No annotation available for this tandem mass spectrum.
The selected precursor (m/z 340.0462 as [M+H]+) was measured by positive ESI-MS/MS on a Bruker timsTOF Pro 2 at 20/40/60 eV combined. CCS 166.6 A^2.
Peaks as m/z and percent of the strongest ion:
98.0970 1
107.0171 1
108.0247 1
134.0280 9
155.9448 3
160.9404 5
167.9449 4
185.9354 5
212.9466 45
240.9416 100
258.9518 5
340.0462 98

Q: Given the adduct [M+H]+, what is the neutral mass? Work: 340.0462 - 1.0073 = 339.0389 Da.
Allowing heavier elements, C14H15BrFN3O fits at +2.0 ppm (RDBE 8).
Fragment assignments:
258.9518 C11H4BrN2O+, loss of C3H12FN
240.9416 C8H3BrFN2O+, loss of C6H13N
212.9466 C7H3BrFN2+, loss of C7H13NO
134.0280 C7H3FN2+, loss of C7H13BrNO
Matched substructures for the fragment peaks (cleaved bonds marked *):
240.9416 *C(=O)c1nc2ccc(Br)cn2c1F
212.9466 *c1nc2ccc(Br)cn2c1F
134.0280 *c1ccc2nc(*)c(F)n2c1
The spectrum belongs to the C14H15BrFN3O compound CC1(C)CCN(C(=O)c2nc3ccc(Br)cn3c2F)C1.
